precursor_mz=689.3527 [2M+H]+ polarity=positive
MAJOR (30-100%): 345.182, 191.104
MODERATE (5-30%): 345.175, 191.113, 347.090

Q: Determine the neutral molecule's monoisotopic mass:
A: 344.1736
Q: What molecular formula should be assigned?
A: C19H24N2O4
Q: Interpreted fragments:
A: 345.182 C19H25N2O4+
Q: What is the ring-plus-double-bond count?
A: 9
Q: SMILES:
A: CCc1noc(C)c1C(=O)NCc1ccc(OCC2CCCO2)cc1
Q: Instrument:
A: Bruker timsTOF Pro 2
Q: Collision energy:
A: 20 eV
